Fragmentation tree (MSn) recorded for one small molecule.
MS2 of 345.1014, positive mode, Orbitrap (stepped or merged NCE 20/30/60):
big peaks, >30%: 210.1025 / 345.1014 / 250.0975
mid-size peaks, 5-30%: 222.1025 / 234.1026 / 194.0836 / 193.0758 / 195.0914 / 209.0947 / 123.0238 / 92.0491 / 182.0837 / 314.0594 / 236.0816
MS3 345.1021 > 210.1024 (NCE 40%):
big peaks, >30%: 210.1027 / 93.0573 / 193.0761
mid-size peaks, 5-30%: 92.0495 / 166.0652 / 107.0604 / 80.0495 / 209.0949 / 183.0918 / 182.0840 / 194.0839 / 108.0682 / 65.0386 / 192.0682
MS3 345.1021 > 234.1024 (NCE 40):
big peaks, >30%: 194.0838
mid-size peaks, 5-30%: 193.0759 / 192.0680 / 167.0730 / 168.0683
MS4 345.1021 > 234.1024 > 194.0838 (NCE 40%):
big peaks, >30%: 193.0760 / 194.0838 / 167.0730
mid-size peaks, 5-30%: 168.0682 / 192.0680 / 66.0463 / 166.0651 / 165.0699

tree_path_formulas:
C16H17N4O3S+ -(C3H5NO3S)-> C13H12N3+
C16H17N4O3S+ -(CH5NO3S)-> C15H12N3+ -(C2H2N)-> C13H10N2+
{"adduct": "[M+H]+", "formula": "C16H16N4O3S", "smiles": "CNS(=O)(=O)CC(=O)Nc1ccc(-n2ncc3ccccc32)cc1"}
